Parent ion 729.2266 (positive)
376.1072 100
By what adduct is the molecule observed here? [2M+Na]+. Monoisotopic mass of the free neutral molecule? 353.1176. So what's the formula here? C19H16FN3O3. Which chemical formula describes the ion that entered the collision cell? C38H32F2N6NaO6+. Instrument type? Bruker timsTOF Pro 2. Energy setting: stepped 20/40/60 eV. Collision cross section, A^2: 250.7.
